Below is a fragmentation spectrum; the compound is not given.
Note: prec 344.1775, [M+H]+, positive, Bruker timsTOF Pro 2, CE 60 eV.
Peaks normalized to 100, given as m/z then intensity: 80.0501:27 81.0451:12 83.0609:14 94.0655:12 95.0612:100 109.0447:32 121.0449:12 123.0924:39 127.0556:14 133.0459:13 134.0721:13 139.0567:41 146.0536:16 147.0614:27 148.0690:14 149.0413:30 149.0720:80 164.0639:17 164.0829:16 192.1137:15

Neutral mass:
343.1696
Looking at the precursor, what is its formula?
C19H23FN3O2+
Which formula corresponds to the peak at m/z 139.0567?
C8H8FO+
What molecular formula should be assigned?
C19H22FN3O2
Note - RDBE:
10
Annotated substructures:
amide; methoxy; benzene ring; pyrazole; aryl fluoride
Suggested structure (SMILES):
n1(C)nc(C2CC2)cc1C(=O)NC1CC(c2ccc(OC)c(F)c2)C1
Chemical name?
3-cyclopropyl-1-methyl-N-[(1r,3r)-3-(3-fluoro-4-methoxyphenyl)cyclobutyl]-1H-pyrazole-5-carboxamide
